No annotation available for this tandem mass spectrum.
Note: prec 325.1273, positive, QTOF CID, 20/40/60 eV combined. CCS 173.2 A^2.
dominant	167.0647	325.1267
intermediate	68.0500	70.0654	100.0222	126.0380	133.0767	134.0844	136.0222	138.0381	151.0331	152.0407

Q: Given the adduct [M+H]+, what is the neutral mass? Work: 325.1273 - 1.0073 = 324.1200 Da.
Formula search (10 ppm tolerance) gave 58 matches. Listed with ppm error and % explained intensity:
C10H21FN6OS2 -0.6 ppm, 100%
C12H16F4N4O2 -2.8 ppm, 100%
C13H20N6S2 +2.9 ppm, 100%
C15H18F2N4S -6.2 ppm, 100%
Parsimony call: C13H20N6S2 (+2.9 ppm, RDBE 7) beats C12H16F4N4O2, which covers the fragments equally but needs more heteroatom kinds.
Proposed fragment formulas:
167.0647 C8H11N2S+, loss of C5H10N4S
152.0407 C7H8N2S+, loss of C6H13N4S
151.0331 C7H7N2S+, loss of C6H14N4S
138.0381 C7H8NS+, loss of C6H13N5S
136.0222 C7H6NS+, loss of C6H15N5S
100.0222 C4H6NS+, loss of C9H15N5S
70.0654 C4H8N+, loss of C9H13N5S2
68.0500 C4H6N+, loss of C9H15N5S2
Fragments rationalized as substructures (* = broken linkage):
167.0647 *Cc1csc(N(C)C2CC2)n1
152.0407 *c1csc(N(C)C2CC2)n1
151.0331 *c1csc(N(C)C2CC2)n1
100.0222 *Cc1csc(*)n1
The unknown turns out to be 5-[({2-[cyclopropyl(methyl)amino]-1,3-thiazol-4-yl}methyl)sulfanyl]-4-(propan-2-yl)-4H-1,2,4-triazol-3-amine; its formula is C13H20N6S2 and its SMILES is CC(C)n1c(N)nnc1SCc1csc(N(C)C2CC2)n1.
Remember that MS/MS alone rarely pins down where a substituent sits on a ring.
